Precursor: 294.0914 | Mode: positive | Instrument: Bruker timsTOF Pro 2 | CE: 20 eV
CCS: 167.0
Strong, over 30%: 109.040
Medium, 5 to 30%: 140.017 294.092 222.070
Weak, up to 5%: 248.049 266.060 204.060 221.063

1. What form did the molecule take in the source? [M+H]+
2. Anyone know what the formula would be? C13H15N3O3S
3. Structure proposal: CCOC(=O)c1sc(NC(=O)c2ccn(C)n2)cc1C
